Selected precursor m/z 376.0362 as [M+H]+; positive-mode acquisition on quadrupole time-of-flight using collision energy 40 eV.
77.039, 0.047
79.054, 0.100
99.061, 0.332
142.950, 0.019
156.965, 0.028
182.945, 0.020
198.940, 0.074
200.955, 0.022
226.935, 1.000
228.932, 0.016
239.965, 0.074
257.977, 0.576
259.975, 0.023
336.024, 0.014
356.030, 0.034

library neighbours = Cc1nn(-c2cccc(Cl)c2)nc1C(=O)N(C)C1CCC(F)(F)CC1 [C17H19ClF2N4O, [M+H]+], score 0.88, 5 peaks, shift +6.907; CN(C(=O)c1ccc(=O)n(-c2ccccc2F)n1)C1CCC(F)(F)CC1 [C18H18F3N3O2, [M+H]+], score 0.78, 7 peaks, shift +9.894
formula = C15H16BrF2NO3
smiles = CN(C(=O)c1cc(Br)cc(C(=O)O)c1)C1CCC(F)(F)CC1
